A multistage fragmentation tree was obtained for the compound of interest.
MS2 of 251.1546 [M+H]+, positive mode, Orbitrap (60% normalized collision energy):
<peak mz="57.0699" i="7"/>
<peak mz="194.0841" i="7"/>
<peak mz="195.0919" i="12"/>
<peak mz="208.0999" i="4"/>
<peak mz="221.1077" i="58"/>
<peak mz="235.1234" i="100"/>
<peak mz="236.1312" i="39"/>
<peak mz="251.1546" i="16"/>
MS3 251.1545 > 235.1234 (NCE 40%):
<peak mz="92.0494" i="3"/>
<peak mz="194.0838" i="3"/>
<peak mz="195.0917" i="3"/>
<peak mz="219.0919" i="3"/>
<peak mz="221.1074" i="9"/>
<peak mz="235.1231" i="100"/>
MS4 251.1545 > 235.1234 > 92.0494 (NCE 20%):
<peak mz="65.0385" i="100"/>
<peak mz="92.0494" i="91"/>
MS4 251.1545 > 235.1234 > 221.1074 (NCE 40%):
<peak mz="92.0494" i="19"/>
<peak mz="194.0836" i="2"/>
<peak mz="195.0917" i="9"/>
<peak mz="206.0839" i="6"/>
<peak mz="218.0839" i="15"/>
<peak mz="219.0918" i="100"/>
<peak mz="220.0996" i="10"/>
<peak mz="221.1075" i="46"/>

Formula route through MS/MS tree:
C17H19N2+ -(CH4)-> C16H15N2+ -(CH2)-> C15H13N2+
Formula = C17H18N2
Smiles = CC(C)(C)c1ccc(-c2nc3ccccc3[nH]2)cc1
